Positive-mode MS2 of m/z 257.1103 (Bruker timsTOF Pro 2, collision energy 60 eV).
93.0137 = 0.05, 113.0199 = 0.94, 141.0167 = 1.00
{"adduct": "[M+H]+", "formula": "C12H14F2N2O2", "smiles": "NCC1CN(C(=O)c2c(F)cccc2F)CCO1"}
